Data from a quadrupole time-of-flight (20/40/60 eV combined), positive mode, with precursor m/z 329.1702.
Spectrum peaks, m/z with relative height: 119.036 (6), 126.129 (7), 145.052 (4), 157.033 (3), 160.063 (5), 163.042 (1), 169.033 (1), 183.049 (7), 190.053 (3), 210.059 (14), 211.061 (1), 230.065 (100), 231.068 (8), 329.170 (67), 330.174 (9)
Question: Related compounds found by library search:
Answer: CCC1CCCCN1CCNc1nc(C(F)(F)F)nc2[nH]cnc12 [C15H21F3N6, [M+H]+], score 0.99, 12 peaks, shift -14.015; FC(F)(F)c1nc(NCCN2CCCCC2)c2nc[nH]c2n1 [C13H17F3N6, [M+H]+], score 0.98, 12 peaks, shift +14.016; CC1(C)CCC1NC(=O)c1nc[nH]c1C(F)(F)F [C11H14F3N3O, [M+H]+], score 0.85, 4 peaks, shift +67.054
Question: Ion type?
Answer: [M+H]+
Question: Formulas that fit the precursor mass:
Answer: C14H19F3N6 (+1.8 ppm), C21H22F2O (-2.9 ppm), C13H24ClF3N4 (-3.8 ppm), C17H26FO3P (+7.8 ppm); 42 CHNOPSFCl formulas within 10 ppm
Question: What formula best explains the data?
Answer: C14H19F3N6
Question: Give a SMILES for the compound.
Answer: FC(F)(F)c1nc(NCCN2CCCCCC2)c2nc[nH]c2n1
